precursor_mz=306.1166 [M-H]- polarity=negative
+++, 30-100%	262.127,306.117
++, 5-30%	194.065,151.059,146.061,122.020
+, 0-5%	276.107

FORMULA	C16H21NO3S
NEUTRAL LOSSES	CO2 (carbon dioxide) to 262.127
SMILES	CCSCc1ccc(C(=O)N2CCC(C)(C(=O)O)C2)cc1
INSTRUMENT	Bruker timsTOF Pro 2
COLLISION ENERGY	20/40/60 eV combined
CCS	192.2
